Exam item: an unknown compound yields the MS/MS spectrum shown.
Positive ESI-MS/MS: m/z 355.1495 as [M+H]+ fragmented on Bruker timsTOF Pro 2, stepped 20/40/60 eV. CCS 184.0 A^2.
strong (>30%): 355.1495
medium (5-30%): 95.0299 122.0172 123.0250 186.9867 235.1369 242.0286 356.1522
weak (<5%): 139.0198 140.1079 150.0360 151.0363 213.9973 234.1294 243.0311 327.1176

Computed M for [M+H]+: 355.1495 - 1.0073 = 354.1422
Entry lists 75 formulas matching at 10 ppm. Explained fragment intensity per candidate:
C17H21ClF2N4 -0.2 ppm, 77%
C11H19N10O2P -2.2 ppm, 72%
C17H23FN2O3S +2.5 ppm, 78%
On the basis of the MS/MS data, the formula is C17H23FN2O3S (+2.5 ppm; 7 rings and double bonds).
Main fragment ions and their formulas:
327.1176 C15H20FN2O3S+, loss of ethylene (C2H4)
242.0286 C10H9FNO3S+, loss of C7H15N
234.1294 C14H17FNO+, loss of C3H7NO2S
186.9867 C7H4FO3S+, loss of C10H20N2
123.0250 C7H4FO+, loss of C10H20N2O2S
122.0172 C7H3FO+, loss of C10H21N2O2S
95.0299 C6H4F+, loss of C11H20N2O3S
Substructure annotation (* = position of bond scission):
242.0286 *C(=O)c1ccc(F)c(S(=O)(=O)N2CCC2)c1
234.1294 *c1cc(C(=O)N2CCCCCCC2)ccc1F
186.9867 *C(=O)c1ccc(F)c(S(*)(=O)=O)c1
123.0250 *C(=O)c1ccc(F)c(*)c1
Result: 1-[3-(azetidine-1-sulfonyl)-4-fluorobenzoyl]azocane | C17H23FN2O3S | O=C(c1ccc(F)c(S(=O)(=O)N2CCC2)c1)N1CCCCCCC1
Isomeric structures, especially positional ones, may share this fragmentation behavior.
